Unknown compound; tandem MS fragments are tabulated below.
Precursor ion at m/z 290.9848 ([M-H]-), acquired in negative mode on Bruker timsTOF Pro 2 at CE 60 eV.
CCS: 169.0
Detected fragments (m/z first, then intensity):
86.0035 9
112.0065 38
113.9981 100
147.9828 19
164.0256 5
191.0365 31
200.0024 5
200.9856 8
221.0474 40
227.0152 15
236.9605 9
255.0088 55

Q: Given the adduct [M-H]-, what is the neutral mass? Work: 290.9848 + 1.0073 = 291.9921 Da.
With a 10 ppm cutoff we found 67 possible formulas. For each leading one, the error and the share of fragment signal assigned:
C12H6Cl2N4O +0.7 ppm, 89%
C11H6ClN4O2P +1.3 ppm, 88%
C8H7ClFN4O3P -2.6 ppm, 85%
C9H7Cl2FN4O2 -3.2 ppm, 86%
Flag: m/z 221.0474 has no C11H6ClN4O2P-derived formula; C12H6Cl2N4O gives C12H5N4O-.
C12H6Cl2N4O (+0.7 ppm, RDBE 11) gives the best fit to the product ions.
Proposed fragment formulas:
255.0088 C12H4ClN4O-, loss of hydrogen chloride (ClH)
227.0152 C11H4ClN4-, loss of CHClO
221.0474 C12H5N4O-, loss of Cl2
191.0365 C11H3N4-, loss of CH2Cl2O
147.9828 C7HClN2-, loss of C5H4ClN2O
Fragment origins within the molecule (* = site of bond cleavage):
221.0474 *c1cc2nc(-c3ccncn3)[nH]c(=O)c2cc1*
So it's O=c1[nH]c(-c2ccncn2)nc2cc(Cl)c(Cl)cc12, which fits C12H6Cl2N4O.
